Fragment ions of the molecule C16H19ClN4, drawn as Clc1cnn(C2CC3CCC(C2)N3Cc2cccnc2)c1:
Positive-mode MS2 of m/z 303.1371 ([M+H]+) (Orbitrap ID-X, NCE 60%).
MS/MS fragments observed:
65.0383  6, 67.0539  3, 68.0491  2, 70.0648  2, 92.0491  100, 110.0597  2, 201.1387  24
